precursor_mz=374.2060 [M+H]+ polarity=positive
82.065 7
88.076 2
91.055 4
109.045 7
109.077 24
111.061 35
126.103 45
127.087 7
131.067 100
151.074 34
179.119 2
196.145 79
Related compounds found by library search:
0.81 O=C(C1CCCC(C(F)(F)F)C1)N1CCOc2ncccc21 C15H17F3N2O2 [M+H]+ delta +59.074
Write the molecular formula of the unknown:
C18H26F3N3O2
Assign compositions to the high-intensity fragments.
151.074 C7H10F3+; 131.067 C7H9F2+; 127.087 C6H11N2O+; 126.103 C6H12N3+; 109.045 C7H6F+; 91.055 C7H7+; 82.065 C5H8N+
How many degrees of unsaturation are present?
6
Please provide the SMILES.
CC(C)c1nc(C2CCN(C(=O)C3CCCCC3C(F)(F)F)CC2)no1
Instrument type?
Bruker timsTOF Pro 2
Which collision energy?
40 eV
Collision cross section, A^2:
185.9
